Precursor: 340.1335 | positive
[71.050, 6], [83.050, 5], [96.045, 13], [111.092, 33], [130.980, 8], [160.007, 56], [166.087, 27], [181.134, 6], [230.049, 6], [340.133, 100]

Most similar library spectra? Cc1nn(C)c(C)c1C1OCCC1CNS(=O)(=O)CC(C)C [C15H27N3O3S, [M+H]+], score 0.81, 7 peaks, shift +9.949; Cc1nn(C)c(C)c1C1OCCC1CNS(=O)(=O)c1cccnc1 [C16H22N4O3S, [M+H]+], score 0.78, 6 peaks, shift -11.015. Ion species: [M+H]+. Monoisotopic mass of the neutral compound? 339.1253. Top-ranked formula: C15H21N3O4S. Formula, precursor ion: C15H22N3O4S+. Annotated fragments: 160.007 C5H6NO3S+, 111.092 C6H11N2+, 96.045 C5H6NO+. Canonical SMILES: Cc1nn(C)c(C)c1C1OCCC1CNS(=O)(=O)c1ccco1. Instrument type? Bruker timsTOF Pro 2. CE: 20 eV.
